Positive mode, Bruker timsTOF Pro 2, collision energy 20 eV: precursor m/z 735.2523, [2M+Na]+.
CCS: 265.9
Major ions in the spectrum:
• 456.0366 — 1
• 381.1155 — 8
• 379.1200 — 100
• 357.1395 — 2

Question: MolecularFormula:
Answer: C18H20N4O2S
